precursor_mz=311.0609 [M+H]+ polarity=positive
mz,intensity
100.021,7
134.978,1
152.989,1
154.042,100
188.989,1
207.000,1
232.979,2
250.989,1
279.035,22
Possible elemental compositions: C11H19Cl2F3S (-0.1 ppm), C10H5F3N8O (-0.7 ppm), C14H15ClN2O2S (-2.1 ppm), C7H18Cl2FN4O2P (+2.5 ppm), C11H10N4O7 (-4.3 ppm); 42 CHNOPSFCl formulas within 5 ppm
Neutral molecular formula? C14H15ClN2O2S
Product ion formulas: 279.035 C13H12ClN2OS+, 154.042 C8H9ClN+, 100.021 C4H6NS+
Neutral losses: CH4O (methanol) to 279.035
SMILES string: COC(CNC(=O)Nc1cccs1)c1ccccc1Cl
Instrument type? Orbitrap ID-X
Which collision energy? NCE 20
